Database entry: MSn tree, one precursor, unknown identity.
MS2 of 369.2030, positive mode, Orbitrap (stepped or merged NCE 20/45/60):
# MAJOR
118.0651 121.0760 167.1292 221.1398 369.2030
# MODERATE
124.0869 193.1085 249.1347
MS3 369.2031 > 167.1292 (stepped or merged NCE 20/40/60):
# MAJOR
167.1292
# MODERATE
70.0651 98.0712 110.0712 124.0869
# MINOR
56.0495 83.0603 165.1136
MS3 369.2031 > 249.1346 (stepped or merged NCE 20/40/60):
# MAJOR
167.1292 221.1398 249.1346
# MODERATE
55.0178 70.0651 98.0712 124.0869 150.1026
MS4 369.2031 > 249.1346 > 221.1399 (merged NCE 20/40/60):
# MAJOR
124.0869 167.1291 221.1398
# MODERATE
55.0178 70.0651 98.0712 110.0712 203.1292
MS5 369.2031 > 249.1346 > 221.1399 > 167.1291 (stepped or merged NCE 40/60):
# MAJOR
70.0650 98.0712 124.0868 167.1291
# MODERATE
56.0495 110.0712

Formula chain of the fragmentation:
C19H25N6O2+ -(C11H10N2O2)-> C8H15N4+
C19H25N6O2+ -(C7H8N2)-> C12H17N4O2+ -(CO)-> C11H17N4O+ -(C3H2O)-> C8H15N4+
Question: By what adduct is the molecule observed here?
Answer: [M+H]+
Question: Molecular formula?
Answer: C19H24N6O2
Question: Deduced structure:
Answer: CN1C(=O)CC(C(=O)N2CCN(c3nccn3C)CC2)C1c1cccnc1
